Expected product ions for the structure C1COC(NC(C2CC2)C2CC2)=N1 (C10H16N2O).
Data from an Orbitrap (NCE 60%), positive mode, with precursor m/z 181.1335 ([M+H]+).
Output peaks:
41.0385:11[C3H5+] 44.0493:3[C2H6N+] 53.0384:6[C4H5+] 55.0540:57[C4H7+] 56.0129:2[C2H2NO+] 65.0383:10[C5H5+] 67.0539:100[C5H7+] 79.0539:2[C6H7+] 80.0617:3[C6H8+] 87.0550:3[C3H7N2O+] 91.0539:7[C7H7+] 93.0696:9[C7H9+] 95.0488:7 95.0852:8[C7H11+] 99.0549:2[C4H7N2O+]
